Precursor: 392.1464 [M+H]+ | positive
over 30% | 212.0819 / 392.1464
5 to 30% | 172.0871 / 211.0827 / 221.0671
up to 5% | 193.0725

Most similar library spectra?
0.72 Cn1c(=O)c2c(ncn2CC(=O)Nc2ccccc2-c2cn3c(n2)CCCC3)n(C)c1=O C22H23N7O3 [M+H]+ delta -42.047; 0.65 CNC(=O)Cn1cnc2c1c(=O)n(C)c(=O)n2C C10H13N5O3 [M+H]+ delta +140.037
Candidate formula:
C19H17N7O3
Fragmentation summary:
221.0671 C9H9N4O3+; 212.0819 C12H10N3O+; 172.0871 C10H10N3+
How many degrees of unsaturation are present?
15
Groups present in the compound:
amide; benzene ring; imidazole; pyrimidine
Top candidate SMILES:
Cn1c(=O)n(C)c(=O)c2c1ncn2CC(=O)Nc1ccc(-c2ccccc2)nn1
Instrument:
Orbitrap ID-X
CE:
NCE 20%
